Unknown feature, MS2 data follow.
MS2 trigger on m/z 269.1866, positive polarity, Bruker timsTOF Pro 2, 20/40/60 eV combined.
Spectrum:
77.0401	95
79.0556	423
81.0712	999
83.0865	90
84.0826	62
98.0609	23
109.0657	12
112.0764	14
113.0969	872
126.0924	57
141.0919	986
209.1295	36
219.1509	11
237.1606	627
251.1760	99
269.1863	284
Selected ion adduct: [M+H]+
Provide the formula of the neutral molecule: C14H24N2O3
Resolved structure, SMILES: C1CCCNC(=O)C1NC(=O)C1(CCOC)CCC1
